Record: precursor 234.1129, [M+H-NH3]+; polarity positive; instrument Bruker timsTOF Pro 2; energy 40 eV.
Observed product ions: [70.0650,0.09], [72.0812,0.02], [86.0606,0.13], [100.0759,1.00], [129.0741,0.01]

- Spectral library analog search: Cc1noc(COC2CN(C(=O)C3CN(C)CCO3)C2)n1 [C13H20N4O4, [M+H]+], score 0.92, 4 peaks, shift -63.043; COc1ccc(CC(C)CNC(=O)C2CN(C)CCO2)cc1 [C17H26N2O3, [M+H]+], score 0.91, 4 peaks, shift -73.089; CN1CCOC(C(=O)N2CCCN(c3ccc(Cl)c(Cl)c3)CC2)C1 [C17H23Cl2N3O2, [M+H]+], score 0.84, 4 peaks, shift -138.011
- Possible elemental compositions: C13H18N2O3 (+1.7 ppm), C11H20F2N2S (+2.6 ppm), C12H23ClO3 (-5.6 ppm), C13H21ClF2 (+8.7 ppm); 10 CHNOPSFCl formulas within 10 ppm
- what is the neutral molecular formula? C13H18N2O3
- Please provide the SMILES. NCc1ccc(OCC(=O)N2CCOCC2)cc1
